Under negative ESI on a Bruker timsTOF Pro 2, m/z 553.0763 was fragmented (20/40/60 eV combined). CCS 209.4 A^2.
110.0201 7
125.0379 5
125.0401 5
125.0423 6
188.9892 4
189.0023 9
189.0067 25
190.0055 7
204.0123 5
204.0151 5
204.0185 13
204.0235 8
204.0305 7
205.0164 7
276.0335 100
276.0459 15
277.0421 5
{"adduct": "[2M-H]-", "formula": "C10H12FNO5S", "precursor_ion": "C20H23F2N2O10S2-", "fragments": "189.0023 C7H6FO3S-", "name": "(2R)-2-(4-fluoro-3-methoxybenzenesulfonamido)propanoic acid", "smiles": "COc1cc(S(=O)(=O)NC(C)C(=O)O)ccc1F"}
